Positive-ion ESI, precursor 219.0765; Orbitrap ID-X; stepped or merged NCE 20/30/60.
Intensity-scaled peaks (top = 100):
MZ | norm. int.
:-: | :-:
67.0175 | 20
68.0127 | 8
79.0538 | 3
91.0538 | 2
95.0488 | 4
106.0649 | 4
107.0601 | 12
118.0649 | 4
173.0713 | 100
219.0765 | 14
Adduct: [M+H]+
Neutral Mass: 218.0691
Precursor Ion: C11H11N2O3+
Fragments: 173.0713 C10H9N2O+; 118.0649 C8H8N+; 106.0649 C7H8N+; 68.0127 C3H2NO+; 67.0175 C4H3O+
Neutral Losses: CH2O2 (formic acid (or H2O + CO)) to 173.0713
Formula: C11H10N2O3
Rdbe: 8
Groups: carboxylic acid; lactam; benzene ring
Smiles: N1(c2ccccc2)N=C(CC(=O)O)CC1=O
